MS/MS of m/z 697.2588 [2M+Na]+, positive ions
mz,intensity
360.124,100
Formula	C18H16FN5O
Precursor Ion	C36H32F2N10NaO2+
Instrument	Bruker timsTOF Pro 2
Collision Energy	20/40/60 eV combined
Ccs	251.7
